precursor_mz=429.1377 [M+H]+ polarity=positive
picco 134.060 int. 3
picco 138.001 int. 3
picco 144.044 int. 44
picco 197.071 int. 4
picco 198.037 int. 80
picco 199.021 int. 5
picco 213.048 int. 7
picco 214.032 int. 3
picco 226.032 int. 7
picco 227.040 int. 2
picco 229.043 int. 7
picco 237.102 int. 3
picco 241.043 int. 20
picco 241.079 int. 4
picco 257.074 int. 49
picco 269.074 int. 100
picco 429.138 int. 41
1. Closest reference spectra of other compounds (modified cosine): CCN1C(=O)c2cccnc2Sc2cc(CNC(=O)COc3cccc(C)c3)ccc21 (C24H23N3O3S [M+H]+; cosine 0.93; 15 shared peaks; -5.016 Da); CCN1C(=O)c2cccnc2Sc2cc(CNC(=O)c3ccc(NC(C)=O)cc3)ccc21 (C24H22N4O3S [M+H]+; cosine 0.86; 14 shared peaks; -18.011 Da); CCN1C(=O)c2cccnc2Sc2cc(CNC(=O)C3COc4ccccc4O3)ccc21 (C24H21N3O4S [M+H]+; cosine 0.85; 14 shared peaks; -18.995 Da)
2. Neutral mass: 428.1307
3. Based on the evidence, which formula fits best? C24H20N4O2S
4. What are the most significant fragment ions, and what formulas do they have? 269.074 C15H13N2OS+, 257.074 C14H13N2OS+, 198.037 C12H8NS+
5. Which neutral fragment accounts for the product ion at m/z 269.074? C9H8N2O
6. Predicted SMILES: CCN1C(=O)c2cccnc2Sc2cc(CNC(=O)c3cccc4[nH]ccc34)ccc21
7. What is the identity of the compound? N-[(6-ETHYL-5-OXO-5,6-DIHYDROPYRIDO[2,3-B][1,5]BENZOTHIAZEPIN-9-YL)METHYL]-1H-INDOLE-4-CARBOXAMIDE
8. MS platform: Orbitrap ID-X
9. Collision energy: stepped or merged NCE 20/30/60
